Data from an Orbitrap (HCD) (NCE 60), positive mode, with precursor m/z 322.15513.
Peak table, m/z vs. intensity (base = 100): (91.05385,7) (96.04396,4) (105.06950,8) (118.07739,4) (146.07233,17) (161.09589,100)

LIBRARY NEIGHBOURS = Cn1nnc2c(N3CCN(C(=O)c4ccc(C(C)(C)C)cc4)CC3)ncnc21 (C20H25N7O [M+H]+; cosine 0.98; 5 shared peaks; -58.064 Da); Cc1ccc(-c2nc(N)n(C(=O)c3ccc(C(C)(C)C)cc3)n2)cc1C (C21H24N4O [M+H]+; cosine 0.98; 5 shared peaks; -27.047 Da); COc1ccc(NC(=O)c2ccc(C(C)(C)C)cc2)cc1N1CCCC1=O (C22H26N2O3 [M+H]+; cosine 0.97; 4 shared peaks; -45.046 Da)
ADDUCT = [M+H]+
FORMULA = C19H19N3O2
PRECURSOR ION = C19H20N3O2+
FRAGMENTS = 161.09589 C11H13O+, 118.07739 C9H10+
SMILES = CC(C)(C)c1ccc(C(=O)Nc2cc(-c3ccccn3)no2)cc1
NAME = 4-TERT-BUTYL-N-[3-(PYRIDIN-2-YL)-1,2-OXAZOL-5-YL]BENZAMIDE
